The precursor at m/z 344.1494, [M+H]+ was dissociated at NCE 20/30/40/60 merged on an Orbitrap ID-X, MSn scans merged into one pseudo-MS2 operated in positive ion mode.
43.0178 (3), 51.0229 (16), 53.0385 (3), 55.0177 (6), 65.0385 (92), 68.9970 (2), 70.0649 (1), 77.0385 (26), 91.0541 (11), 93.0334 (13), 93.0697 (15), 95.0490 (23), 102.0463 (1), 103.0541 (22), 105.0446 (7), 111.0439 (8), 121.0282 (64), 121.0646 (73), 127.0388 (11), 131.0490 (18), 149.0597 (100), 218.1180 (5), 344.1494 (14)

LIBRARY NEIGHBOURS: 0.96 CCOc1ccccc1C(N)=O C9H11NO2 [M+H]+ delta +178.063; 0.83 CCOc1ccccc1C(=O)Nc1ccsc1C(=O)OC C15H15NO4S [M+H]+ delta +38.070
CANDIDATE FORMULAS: C10H23FN5O5P (+0.1 ppm), C19H21NO5 (+0.4 ppm), C14H21F4NO4 (+4.2 ppm), C20H22FNOS (+4.4 ppm), C9H22FN7O4S (-4.9 ppm); 27 CHNOPSFCl formulas within 5 ppm
FORMULA: C19H21NO5
FRAGMENTS: 149.0597 C9H9O2+, 121.0646 C8H9O+, 65.0385 C5H5+
SMILES: CCOc1ccccc1C(=O)N1CCC(Oc2cc(C)oc(=O)c2)C1
